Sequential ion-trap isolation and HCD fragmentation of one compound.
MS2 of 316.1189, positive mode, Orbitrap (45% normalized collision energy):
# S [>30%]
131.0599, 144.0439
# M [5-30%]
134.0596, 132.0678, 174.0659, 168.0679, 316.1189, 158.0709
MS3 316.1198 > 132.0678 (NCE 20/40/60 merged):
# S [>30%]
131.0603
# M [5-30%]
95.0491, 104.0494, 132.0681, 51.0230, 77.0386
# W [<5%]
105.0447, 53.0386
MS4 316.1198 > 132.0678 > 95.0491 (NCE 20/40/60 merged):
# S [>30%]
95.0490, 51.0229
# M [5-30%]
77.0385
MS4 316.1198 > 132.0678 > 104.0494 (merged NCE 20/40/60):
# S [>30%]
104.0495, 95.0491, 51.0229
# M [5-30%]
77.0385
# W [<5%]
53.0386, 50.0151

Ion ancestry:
C18H14N5O+ -(C10H6N3O)-> C8H8N2+ -(CH2N)-> C7H6N+
{"adduct": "[M+H]+", "formula": "C18H13N5O", "smiles": "c1cc(-c2nc(Cn3cnc4ccccc43)no2)c2[nH]ccc2c1"}
